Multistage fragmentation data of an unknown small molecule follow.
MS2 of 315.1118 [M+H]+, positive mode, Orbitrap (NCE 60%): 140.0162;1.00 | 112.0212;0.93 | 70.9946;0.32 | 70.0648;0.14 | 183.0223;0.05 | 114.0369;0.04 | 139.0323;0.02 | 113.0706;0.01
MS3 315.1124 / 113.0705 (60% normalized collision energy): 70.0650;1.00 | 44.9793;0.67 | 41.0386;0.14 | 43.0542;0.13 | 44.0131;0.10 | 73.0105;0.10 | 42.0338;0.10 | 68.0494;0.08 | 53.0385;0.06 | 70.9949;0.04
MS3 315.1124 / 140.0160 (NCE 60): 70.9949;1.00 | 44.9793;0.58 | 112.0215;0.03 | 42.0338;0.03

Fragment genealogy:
C12H19N4O4S+, minus C7H10N2O3S gives C5H9N2O+
C12H19N4O4S+, minus C6H13N3O3 gives C6H6NOS+
Determine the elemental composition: C12H18N4O4S. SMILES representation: Cc1nc(C)c(C(=O)NC(CCCNC(N)=O)C(=O)O)s1.
